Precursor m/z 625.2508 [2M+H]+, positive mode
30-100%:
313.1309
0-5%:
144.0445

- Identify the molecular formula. C16H16N4O3
- Exercise: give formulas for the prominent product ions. 313.1309 C16H17N4O3+
- Can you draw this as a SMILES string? O=C(NC1COCC1Oc1cn[nH]c1)c1ccc2cc[nH]c2c1
- Annotated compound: N-[(3S,4S)-4-(1H-pyrazol-4-yloxy)oxolan-3-yl]-1H-indole-6-carboxamide
- MS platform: Bruker timsTOF Pro 2
- Energy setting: 20 eV
- CCS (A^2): 232.7
